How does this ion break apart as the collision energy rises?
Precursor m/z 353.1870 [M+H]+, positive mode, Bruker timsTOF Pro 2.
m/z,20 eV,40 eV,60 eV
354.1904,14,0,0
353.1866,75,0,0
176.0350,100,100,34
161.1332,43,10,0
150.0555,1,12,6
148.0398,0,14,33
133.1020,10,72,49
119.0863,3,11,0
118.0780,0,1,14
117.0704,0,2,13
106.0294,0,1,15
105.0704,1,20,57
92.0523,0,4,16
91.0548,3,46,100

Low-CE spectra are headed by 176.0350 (C9H6NO3+); high-CE spectra are headed by 91.0548 (C7H7+).
Q: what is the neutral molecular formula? C21H24N2O3
Annotated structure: CC(Cc1ccc(C(C)C)cc1)NC(=O)c1ccc2c(c1)OCC(=O)N2
Name: 3-oxo-N-{1-[4-(propan-2-yl)phenyl]propan-2-yl}-3,4-dihydro-2H-1,4-benzoxazine-7-carboxamide
